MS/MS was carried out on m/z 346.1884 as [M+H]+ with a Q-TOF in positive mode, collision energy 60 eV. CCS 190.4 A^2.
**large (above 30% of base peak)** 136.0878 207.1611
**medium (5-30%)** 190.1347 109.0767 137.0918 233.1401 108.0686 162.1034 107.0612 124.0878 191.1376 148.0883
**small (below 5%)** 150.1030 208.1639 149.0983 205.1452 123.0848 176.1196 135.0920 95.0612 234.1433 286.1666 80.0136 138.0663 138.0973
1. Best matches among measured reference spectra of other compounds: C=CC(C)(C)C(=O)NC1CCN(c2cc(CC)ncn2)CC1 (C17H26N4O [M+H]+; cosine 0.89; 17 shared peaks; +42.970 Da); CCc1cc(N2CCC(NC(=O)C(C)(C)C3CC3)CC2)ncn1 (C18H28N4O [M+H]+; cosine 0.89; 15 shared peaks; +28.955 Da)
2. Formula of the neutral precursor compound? C17H23N5O3
3. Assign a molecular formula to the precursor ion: C17H24N5O3+
4. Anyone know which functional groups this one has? amide, methoxy, piperidine, pyrimidine
5. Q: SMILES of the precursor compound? COCc1nocc1C(=O)NC1CCN(c2cc(C)nc(C)n2)CC1
6. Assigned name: N-[1-(2,6-dimethylpyrimidin-4-yl)piperidin-4-yl]-3-(methoxymethyl)-1,2-oxazole-4-carboxamide
